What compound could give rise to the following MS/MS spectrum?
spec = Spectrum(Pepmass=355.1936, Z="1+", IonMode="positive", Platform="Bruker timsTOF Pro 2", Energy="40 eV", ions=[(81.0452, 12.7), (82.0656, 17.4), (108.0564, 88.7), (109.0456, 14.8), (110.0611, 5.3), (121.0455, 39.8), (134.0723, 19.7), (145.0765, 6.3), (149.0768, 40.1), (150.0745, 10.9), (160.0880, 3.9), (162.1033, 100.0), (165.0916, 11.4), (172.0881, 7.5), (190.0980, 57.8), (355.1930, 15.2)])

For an [M+H]+ ion, the uncharged species has mass 355.1936 - 1.0073 = 354.1863 Da.
46 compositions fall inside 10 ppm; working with C20H23FN4O (+2.1 ppm; RDBE 11).
Subformula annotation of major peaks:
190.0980 C10H12N3O+, loss of C10H12FN
149.0768 C10H10F+, loss of C10H14N4O
121.0455 C8H6F+, loss of C12H18N4O
109.0456 C7H6F+, loss of C13H18N4O; fluorobenzyl
82.0656 C5H8N+, loss of C15H16FN3O
Fragment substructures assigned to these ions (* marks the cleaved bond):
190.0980 *C(=O)C1CCN(c2cnccn2)CC1
149.0768 *CC1(c2ccc(F)cc2)CC1
82.0656 *C1CCN(*)CC1
Matched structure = N-{[1-(4-fluorophenyl)cyclopropyl]methyl}-1-(pyrazin-2-yl)piperidine-4-carboxamide, C20H23FN4O, C1CN(c2cnccn2)CCC1C(=O)NCC1(c2ccc(F)cc2)CC1
